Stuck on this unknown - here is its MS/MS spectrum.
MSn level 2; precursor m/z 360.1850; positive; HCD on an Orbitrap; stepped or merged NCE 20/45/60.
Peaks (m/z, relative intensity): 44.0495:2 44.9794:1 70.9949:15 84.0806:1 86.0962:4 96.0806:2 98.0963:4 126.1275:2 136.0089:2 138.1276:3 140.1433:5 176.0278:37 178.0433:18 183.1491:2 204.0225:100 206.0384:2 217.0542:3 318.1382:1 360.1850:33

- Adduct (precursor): [M+H]+
- Calculate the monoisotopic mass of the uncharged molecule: 359.1780
- formula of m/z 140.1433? C9H18N+
- State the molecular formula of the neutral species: C18H25N5OS
- Ring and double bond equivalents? 9
- Which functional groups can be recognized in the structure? amide, tertiary amine, piperidine, thiazole, pyrimidine
- Annotation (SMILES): Cc1nc(-c2ncccn2)sc1C(=O)NCC1CCCN(C(C)C)C1
